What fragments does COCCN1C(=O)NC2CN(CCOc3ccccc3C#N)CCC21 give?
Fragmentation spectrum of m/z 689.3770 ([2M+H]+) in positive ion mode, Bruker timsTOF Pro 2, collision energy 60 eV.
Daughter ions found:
m/e|height|ion
139.0891|2|
147.0559|4|C8H7N2O+
175.0872|3|C10H11N2O+
201.1034|7|C12H13N2O+
227.1191|17|C14H15N2O+
270.1257|3|C15H16N3O2+
313.1664|100|C17H21N4O2+
345.1927|70|C18H25N4O3+
CCS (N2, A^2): 254.8
